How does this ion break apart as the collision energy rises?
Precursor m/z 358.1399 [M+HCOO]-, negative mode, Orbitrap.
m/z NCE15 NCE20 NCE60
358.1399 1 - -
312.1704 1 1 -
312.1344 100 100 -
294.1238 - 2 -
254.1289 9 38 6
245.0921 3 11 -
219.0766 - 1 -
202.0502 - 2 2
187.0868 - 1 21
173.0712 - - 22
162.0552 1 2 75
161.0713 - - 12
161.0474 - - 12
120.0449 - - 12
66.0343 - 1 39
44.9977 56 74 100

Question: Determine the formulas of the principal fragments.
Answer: 312.1344 C17H18N3O3-, 254.1289 C15H16N3O-, 245.0921 C13H13N2O3-, 187.0868 C11H11N2O-, 173.0712 C10H9N2O-, 162.0552 C9H8NO2-, 161.0713 C9H9N2O-, 161.0474 C9H7NO2-
Question: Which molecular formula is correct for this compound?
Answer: C17H19N3O3
Question: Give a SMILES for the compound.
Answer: O=C1CCc2ccc(OCC(=O)NCCn3cccc3)cc2N1
